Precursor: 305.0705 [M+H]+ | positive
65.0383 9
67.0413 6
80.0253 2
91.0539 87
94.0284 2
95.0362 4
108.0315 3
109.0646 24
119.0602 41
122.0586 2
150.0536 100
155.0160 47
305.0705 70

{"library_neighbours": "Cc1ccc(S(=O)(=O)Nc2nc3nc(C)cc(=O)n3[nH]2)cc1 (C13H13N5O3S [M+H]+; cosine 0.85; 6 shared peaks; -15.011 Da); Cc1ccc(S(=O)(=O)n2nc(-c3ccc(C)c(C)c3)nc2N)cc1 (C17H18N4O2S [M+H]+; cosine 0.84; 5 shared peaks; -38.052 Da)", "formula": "C13H12N4O3S", "rdbe": "10", "name": "3-(2-furyl)-1-[(4-methylphenyl)sulfonyl]-1H-1,2,4-triazol-5-ylamine", "smiles": "Cc1ccc(S(=O)(=O)n2nc(-c3ccco3)nc2N)cc1", "instrument": "Orbitrap ID-X", "collision_energy": "merged NCE 20/30/60"}
